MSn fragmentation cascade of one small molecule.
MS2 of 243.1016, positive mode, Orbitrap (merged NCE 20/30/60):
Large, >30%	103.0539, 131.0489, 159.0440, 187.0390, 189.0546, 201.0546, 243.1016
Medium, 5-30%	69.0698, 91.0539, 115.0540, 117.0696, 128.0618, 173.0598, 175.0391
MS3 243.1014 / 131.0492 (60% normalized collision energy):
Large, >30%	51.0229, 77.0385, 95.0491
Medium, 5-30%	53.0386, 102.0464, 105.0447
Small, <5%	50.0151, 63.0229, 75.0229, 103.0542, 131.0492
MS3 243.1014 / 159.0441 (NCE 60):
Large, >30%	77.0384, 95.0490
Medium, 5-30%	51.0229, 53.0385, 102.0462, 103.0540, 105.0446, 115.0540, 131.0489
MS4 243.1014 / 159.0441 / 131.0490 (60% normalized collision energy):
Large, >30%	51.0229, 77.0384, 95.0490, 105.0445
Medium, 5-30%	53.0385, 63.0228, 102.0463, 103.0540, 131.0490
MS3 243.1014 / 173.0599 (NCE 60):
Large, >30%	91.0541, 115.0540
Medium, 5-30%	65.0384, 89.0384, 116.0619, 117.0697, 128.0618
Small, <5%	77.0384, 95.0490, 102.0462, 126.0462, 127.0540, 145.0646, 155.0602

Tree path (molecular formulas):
C15H15O3+, minus C6H8O2 gives C9H7O+
C15H15O3+, minus C5H8O gives C10H7O2+, minus CO gives C9H7O+
C15H15O3+, minus C4H6O gives C11H9O2+
adduct	[M+H-H2O]+
formula	C15H16O4
np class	Shikimates and Phenylpropanoids / Coumarins
name	Micromarin F
smiles	COc1ccc2ccc(=O)oc2c1CC=C(C)CO
